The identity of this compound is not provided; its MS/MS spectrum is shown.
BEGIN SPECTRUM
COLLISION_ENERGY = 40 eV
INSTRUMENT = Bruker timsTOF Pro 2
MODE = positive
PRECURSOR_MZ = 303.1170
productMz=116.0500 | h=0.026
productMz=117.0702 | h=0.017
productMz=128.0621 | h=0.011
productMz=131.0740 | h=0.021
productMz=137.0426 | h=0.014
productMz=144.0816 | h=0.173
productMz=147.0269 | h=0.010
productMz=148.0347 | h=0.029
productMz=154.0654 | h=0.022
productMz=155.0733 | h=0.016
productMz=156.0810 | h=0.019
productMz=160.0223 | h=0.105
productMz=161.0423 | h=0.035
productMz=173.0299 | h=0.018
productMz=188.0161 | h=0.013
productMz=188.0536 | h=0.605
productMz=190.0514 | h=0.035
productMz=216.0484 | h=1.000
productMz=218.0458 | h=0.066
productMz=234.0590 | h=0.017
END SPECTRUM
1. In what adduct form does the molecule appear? [M+H]+
2. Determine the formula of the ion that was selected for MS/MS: C16H19N2O2S+
3. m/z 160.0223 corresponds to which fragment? C9H6NS+
4. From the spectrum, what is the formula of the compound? C16H18N2O2S
5. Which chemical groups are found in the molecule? amide, benzene ring, morpholine, thiazole
6. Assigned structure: CCc1ccc(-c2nc(C(=O)N3CCOCC3)cs2)cc1
